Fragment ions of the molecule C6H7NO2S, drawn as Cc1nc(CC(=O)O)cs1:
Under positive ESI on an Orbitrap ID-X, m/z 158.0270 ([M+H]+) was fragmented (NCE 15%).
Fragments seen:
> 30 %: m/z 158.0271 [C6H8NO2S+], 112.0214 [C5H6NS+], 79.0209
5–30 %: m/z 130.0320 [C5H8NOS+], 80.0244
≤ 5 %: m/z 106.9998
